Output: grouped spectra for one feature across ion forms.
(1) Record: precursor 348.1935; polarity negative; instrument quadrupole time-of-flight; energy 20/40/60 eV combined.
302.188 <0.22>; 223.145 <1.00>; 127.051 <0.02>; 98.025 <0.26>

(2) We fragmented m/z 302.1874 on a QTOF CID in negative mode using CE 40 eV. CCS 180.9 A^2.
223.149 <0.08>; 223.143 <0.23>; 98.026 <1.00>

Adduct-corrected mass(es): 303.1953 from 348.1935 as [M+HCOO]-, 303.1947 from 302.1874 as [M-H]-.
- What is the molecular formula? C17H25N3O2
- Peak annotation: from the [M-H]- precursor, 98.026 C4H4NO2-
- Structure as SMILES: O=C(NCc1ccc[nH]1)C1CC(=O)N(C2CCCCCC2)C1
- Name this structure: 1-cycloheptyl-5-oxo-N-[(1H-pyrrol-2-yl)methyl]pyrrolidine-3-carboxamide
